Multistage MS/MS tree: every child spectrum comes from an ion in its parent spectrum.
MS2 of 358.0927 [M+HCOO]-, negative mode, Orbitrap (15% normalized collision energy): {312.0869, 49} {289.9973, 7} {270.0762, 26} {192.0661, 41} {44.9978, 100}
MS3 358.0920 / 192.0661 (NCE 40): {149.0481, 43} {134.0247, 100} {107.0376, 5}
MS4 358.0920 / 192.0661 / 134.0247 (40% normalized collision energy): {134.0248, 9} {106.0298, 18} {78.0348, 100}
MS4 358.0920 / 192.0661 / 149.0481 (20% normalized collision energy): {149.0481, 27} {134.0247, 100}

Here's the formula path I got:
C18H16NO7-, minus C8H6O4 gives C10H10NO3-, minus C3H6O gives C7H4NO2-
C18H16NO7-, minus C8H6O4 gives C10H10NO3-, minus C2H3O gives C8H7NO2-
{"formula": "C17H15NO5", "smiles": "CC(=O)Nc1ccc(OC2(C)OC(=O)c3ccccc3O2)cc1", "name": "Parcetasal"}
